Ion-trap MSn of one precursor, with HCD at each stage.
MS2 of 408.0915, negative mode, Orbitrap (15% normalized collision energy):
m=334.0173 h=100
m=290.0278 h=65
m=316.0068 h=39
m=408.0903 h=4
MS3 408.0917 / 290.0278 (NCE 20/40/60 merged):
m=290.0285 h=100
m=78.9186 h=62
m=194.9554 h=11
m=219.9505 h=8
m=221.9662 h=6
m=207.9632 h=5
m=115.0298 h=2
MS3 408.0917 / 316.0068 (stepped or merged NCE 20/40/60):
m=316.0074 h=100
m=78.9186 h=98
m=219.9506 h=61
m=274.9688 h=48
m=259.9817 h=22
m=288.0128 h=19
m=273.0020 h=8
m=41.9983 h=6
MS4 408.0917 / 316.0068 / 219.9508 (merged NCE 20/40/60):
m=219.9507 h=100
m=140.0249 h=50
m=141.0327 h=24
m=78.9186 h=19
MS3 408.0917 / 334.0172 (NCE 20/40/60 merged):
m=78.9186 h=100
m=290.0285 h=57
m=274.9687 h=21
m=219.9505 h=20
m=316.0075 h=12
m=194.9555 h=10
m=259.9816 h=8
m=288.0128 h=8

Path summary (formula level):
C18H23BrN3O3-, minus C5H10O3 gives C13H13BrN3-
C18H23BrN3O3-, minus C4H12O2 gives C14H11BrN3O-, minus C6H8O gives C8H3BrN3-
C18H23BrN3O3-, minus C4H10O gives C14H13BrN3O2-
Question: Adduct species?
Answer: [M-H]-
Question: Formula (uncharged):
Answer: C18H24BrN3O3
Question: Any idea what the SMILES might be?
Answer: CC(C)(C)OC(=O)N1C2CCC(C2)C1C(=O)Nc1ccc(Br)cc1N
